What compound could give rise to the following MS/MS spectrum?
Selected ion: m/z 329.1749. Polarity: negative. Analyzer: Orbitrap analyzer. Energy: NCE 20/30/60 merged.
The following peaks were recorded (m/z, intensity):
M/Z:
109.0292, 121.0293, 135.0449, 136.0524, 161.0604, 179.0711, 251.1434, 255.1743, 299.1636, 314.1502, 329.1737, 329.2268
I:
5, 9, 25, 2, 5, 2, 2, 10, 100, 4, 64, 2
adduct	[M-H]-
neutral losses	CH3 (a methyl radical) to 314.1502, CH2O (formaldehyde) to 299.1636
formula	C20H26O4
smiles	COc1cc(CCC(O)CC(O)CCc2ccccc2)ccc1O
name	1-(4-hydroxy-3-methoxyphenyl)-7-phenylheptane-3,5-diol
